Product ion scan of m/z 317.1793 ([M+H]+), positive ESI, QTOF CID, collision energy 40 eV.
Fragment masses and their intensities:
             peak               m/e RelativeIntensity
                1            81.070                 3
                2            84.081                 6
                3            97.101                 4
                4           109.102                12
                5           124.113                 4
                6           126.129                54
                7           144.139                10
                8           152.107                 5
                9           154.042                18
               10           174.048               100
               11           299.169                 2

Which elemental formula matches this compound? C14H22F2N4O2
Deduced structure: CC1(C)CC(O)CCN(C(=O)Nc2ccn(CC(F)F)n2)C1
Compound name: N-[1-(2,2-difluoroethyl)-1H-pyrazol-3-yl]-5-hydroxy-3,3-dimethylazepane-1-carboxamide
